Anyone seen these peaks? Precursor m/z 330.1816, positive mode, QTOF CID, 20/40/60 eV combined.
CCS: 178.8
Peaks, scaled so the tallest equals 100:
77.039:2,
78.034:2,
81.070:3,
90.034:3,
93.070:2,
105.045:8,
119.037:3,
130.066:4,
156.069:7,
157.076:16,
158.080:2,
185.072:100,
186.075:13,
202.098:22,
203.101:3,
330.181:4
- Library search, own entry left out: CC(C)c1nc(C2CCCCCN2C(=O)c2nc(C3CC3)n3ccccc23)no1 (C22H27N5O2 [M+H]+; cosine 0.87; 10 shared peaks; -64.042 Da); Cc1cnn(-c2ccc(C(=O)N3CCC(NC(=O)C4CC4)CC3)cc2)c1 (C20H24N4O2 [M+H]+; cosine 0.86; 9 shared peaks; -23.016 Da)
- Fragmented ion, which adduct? [M+H]+
- Identify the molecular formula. C18H23N3O3
- Note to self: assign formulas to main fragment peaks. 202.098 C11H12N3O+; 185.072 C11H9N2O+; 157.076 C10H9N2+; 156.069 C10H8N2+
- What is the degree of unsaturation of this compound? 9
- What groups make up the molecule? amide; alcohol; pyridine; imidazole
- Structure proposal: O=C(NC1(CCO)CCOCC1)c1nc(C2CC2)n2ccccc12
